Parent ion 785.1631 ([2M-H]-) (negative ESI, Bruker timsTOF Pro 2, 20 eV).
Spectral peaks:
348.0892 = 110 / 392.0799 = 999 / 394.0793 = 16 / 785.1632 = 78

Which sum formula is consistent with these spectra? C16H18F3NO5S
